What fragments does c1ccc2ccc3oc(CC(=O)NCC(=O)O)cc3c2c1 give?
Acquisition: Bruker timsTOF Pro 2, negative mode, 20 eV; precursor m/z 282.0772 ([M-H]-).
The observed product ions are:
# mass Abundance Annotation
74.0252 1.00 C2H4NO2-
238.0882 0.74 C15H12NO2-
282.0779 0.66 C16H12NO4-
207.0452 0.43 C14H7O2-
181.0654 0.11 C13H9O-
CCS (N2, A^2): 172.3
